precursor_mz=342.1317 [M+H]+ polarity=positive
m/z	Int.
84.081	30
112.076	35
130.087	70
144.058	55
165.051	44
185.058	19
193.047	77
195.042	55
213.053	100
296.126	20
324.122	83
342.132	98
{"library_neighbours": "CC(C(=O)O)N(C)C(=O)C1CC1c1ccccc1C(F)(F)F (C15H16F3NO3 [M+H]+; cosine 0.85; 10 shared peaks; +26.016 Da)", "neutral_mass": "341.1239", "formula": "C17H18F3NO3", "smiles": "O=C(O)C1CCCN(C(=O)C2CC2c2cccc(C(F)(F)F)c2)C1", "instrument": "Bruker timsTOF Pro 2", "collision_energy": "stepped 20/40/60 eV", "ccs": "174.0"}
